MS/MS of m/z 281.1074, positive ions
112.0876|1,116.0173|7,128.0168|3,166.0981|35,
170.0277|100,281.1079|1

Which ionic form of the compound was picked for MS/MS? [M+H]+. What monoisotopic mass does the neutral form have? 280.0994. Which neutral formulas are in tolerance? C12H16N4O2S (+2.6 ppm), C14H17ClN2O2 (+8.1 ppm), C9H20N4O2S2 (-9.4 ppm); 29 CHNOPSFCl formulas within 10 ppm. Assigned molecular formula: C12H16N4O2S. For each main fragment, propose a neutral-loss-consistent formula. 170.0277 C7H8NO2S+, 166.0981 C8H12N3O+, 116.0173 C4H6NOS+. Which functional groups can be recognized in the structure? amide, pyrazole, thiazole. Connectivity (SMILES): Cc1csc(=O)n1CCC(=O)N(C)c1ccn(C)n1. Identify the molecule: N-methyl-N-(1-methyl-1H-pyrazol-3-yl)-3-(4-methyl-2-oxo-2,3-dihydro-1,3-thiazol-3-yl)propanamide. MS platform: Bruker timsTOF Pro 2. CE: 20 eV. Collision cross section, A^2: 159.4.
